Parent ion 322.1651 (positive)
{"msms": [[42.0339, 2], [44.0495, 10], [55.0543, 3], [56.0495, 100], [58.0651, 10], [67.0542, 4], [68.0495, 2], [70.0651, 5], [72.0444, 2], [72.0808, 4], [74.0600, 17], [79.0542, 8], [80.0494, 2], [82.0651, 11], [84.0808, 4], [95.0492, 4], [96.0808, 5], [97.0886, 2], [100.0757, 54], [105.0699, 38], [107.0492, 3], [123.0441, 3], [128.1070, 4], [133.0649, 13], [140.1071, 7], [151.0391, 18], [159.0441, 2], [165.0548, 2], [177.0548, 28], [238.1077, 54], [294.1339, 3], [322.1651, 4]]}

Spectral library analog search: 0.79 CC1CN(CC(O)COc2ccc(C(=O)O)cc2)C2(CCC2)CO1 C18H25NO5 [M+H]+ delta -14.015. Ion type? [M+H]+. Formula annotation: C17H23NO5. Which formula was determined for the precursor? C17H24NO5+. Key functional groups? carboxylic acid, alcohol, tertiary amine, benzene ring, morpholine. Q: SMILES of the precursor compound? O=C(O)c1ccc(OCC(O)CN2CCOCC23CCC3)cc1. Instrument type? Orbitrap ID-X. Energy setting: NCE 45.
